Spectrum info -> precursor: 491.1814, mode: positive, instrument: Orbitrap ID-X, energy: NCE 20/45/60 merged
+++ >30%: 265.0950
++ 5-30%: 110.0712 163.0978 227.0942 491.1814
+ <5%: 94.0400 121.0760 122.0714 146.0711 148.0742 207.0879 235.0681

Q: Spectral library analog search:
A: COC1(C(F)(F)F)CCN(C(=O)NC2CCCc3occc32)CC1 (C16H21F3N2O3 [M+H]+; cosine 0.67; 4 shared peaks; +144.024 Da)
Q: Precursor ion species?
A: [M+H]+
Q: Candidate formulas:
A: C23H22F4N6O2 (+0.2 ppm), C24H26F3N4O2P (-0.9 ppm), C18H36FN2O6PS2 (+1.0 ppm), C30H25F3O3 (-3.0 ppm); 180 CHNOPSFCl formulas within 5 ppm
Q: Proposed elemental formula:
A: C23H22F4N6O2
Q: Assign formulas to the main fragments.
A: 265.0950 C14H12F3N2+; 227.0942 C9H12FN4O2+; 163.0978 C8H11N4+
Q: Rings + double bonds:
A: 14
Q: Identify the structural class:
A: Organoheterocyclic compounds > Pyridines and derivatives > Bipyridines and oligopyridines
Q: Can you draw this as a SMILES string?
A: c1c(C(C)Nc2nccc(N3C(=O)OCC3C(C)F)n2)ncc(-c2ccnc(C(F)(F)F)c2)c1C
